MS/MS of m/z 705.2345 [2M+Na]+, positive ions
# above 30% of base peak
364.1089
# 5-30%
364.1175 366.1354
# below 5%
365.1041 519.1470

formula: C15H20FN3O3S
precursor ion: C30H40F2N6NaO6S2+
instrument: Bruker timsTOF Pro 2
collision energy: 20 eV
ccs: 246.2
